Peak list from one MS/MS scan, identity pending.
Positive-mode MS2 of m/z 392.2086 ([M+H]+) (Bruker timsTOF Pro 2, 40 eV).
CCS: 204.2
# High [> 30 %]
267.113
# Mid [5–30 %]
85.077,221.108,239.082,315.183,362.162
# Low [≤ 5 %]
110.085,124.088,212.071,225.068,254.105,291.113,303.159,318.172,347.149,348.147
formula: C22H25N5O2
smiles: CCN1CC(=Cc2cnc(N(C)C)n2C)c2nc3ccccc3c(C(=O)O)c2C1
